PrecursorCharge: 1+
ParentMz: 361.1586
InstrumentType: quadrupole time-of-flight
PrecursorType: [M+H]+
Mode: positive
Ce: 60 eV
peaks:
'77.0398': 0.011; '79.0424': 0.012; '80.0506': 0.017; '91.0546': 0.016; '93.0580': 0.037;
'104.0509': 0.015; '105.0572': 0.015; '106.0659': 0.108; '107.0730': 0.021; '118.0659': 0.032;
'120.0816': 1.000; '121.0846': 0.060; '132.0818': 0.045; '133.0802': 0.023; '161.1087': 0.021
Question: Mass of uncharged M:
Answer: 360.1508
Question: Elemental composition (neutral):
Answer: C19H24N2O3S
Question: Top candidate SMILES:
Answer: COc1cc(C)c(S(=O)(=O)N2CCC(c3ccncc3)CC2)cc1C
Question: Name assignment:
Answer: 4-[1-(4-methoxy-2,5-dimethylbenzenesulfonyl)piperidin-4-yl]pyridine
